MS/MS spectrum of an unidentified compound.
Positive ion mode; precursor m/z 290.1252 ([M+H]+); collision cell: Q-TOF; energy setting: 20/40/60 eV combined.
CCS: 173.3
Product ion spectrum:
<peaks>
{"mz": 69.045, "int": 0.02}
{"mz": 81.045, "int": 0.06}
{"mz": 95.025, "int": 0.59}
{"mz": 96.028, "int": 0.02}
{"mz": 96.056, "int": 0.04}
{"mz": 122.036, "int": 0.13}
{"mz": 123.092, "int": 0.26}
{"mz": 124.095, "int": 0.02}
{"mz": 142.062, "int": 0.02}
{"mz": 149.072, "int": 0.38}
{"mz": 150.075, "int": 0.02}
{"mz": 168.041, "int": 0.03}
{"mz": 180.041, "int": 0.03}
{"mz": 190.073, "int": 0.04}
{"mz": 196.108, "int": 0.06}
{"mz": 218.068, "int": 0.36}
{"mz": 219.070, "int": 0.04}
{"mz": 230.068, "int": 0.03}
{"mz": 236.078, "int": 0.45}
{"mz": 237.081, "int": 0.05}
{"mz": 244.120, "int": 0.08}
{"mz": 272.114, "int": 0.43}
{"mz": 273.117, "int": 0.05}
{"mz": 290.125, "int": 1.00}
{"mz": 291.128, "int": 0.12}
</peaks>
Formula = C13H15N5O3
Smiles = O=C(O)Cn1ccc(NC(=O)c2cnn(CC3CC3)c2)n1
